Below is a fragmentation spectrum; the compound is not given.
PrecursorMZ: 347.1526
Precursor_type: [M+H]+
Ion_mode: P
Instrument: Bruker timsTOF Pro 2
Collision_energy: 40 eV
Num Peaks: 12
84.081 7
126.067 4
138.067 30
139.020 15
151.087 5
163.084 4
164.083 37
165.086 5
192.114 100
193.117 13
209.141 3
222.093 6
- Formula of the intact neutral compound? C17H19FN4O3
- Annotated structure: Cn1ccnc(N2CCCC(NC(=O)c3c(O)cccc3F)C2)c1=O
